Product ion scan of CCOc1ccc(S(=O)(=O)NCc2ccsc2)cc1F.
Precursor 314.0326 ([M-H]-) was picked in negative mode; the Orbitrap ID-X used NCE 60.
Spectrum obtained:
[
1) 63.962	9
2) 64.970	100
3) 82.996	8
4) 110.017	5
5) 111.025	20
6) 125.028	9
7) 126.012	12
8) 138.036	6
9) 188.990	6
10) 220.024	25
11) 221.032	4
]
